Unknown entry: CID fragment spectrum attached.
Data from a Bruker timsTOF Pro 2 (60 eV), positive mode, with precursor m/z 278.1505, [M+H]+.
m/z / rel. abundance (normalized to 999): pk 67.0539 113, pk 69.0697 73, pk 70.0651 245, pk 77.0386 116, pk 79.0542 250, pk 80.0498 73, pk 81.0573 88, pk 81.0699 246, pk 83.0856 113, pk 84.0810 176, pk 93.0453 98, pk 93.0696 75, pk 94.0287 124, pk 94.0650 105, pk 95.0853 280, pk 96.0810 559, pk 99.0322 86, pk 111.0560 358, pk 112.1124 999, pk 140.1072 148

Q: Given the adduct [M+H]+, what is the neutral mass? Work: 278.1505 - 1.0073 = 277.1432 Da.
Formula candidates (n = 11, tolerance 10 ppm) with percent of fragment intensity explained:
C11H20FN3O4 -2.0 ppm, 92%
C14H19N3O3 +2.1 ppm, 100%
C8H20N7O2P +5.8 ppm, 100%
Equal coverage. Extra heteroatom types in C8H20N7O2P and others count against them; C14H19N3O3 stands (+2.1 ppm, RDBE 7).
Assigned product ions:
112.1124 C7H14N+, loss of C7H6N2O3
111.0560 C5H7N2O+, loss of C9H13NO2
96.0810 C6H10N+, loss of C8H10N2O3
95.0853 C7H11+, loss of C7H9N3O3
81.0699 C6H9+, loss of C8H11N3O3
79.0542 C6H7+, loss of C8H13N3O3
70.0651 C4H8N+, loss of C10H12N2O3
Output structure O=C(CN1CCCCCCC1=O)Nc1ncccc1O, formula C14H19N3O3.
